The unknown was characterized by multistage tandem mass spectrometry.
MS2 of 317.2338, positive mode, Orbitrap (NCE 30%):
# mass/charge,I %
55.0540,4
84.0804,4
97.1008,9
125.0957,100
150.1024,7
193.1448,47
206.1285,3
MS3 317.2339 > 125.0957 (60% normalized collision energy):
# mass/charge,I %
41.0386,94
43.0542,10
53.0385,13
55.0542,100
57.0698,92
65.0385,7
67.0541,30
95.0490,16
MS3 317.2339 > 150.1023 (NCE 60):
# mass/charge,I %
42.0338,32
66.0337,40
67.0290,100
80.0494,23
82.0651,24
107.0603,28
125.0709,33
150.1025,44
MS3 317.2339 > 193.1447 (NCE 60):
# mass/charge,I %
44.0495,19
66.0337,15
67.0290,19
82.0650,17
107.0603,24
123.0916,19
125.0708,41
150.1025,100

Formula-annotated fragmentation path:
C18H29N4O+ -(C10H16N4)-> C8H13O+
C18H29N4O+ -(C10H17NO)-> C8H12N3+
C18H29N4O+ -(C8H12O)-> C10H17N4+
{"adduct": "[M+H]+", "formula": "C18H28N4O", "smiles": "Cc1cc(C)nc(N2CCN(C(=O)C3C(C)(C)C3(C)C)CC2)n1"}
